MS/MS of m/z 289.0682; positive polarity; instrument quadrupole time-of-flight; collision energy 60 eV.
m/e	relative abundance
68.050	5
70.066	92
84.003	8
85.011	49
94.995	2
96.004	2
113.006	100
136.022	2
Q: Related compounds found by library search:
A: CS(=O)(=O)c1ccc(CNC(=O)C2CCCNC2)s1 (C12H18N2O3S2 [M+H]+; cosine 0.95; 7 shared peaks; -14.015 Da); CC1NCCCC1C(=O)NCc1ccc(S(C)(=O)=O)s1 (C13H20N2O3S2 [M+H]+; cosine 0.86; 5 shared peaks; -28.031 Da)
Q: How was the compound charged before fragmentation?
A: [M+H]+
Q: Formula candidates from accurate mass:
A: C10H16Cl2F2N2O (+0.5 ppm), C11H16N2O3S2 (+2.4 ppm), C6H11F3N6O2S (-2.4 ppm); 52 CHNOPSFCl formulas within 10 ppm
Q: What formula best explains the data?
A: C11H16N2O3S2
Q: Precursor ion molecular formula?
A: C11H17N2O3S2+
Q: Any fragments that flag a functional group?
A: 70.066 = pyrrolinium (proline/pyrrolidine immonium)
Q: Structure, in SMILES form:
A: c1(CNC(=O)C2CCCN2)ccc(S(C)(=O)=O)s1
